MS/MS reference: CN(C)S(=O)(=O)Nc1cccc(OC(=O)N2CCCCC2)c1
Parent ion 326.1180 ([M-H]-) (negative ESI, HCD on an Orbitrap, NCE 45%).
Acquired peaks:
# large
218.1063 [C12H14N2O2-],128.0720 [C6H10NO2-]
# medium
326.1183 [C14H20N3O4S-]
# small
219.1144 [C12H15N2O2-],282.0684 [C12H14N2O4S-]
